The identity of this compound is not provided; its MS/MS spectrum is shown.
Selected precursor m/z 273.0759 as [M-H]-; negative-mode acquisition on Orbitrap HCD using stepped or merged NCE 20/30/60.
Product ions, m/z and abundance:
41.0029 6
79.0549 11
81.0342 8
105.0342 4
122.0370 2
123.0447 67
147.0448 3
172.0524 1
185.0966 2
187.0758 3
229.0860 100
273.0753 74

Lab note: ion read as [M-H]-, so M = 273.0759 + 1.0073 = 274.0832 Da.
Neutral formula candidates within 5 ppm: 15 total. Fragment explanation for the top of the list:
C9H15N4O4P +0.3 ppm, 99%
C13H16F2O2S -2.7 ppm, 100%
C15H14O5 -3.5 ppm, 100%
Candidate C15H14O5 preferred (-3.5 ppm, RDBE 9); candidates such as C13H16F2O2S achieve the same coverage only with more heteroatom kinds.
Given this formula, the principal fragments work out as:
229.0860 C14H13O3-, loss of carbon dioxide (CO2)
123.0447 C7H7O2-, loss of C8H6O3
105.0342 C7H5O-, loss of C8H8O4
81.0342 C5H5O-, loss of C10H8O4
79.0549 C6H7-, loss of C9H6O5
Compound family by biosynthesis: Shikimates and Phenylpropanoids / Phenolic acids (C6-C1) / Simple phenolic acids
Reported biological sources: Aspergillus fumigatus
The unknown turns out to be 10-deoxygerfelin; its formula is C15H14O5 and its SMILES is Cc1cc(O)cc(Oc2cc(C)c(C(=O)O)c(O)c2)c1.
